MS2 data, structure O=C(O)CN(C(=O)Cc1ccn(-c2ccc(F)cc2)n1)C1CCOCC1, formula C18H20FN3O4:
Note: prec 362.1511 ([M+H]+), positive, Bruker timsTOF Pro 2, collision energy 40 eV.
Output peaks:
mz_array <- c(88.040, 135.048, 148.056, 160.097, 175.067, 203.062, 215.062)
intensity_array <- c(57, 28, 45, 49, 1000, 167, 22)
CCS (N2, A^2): 187.8
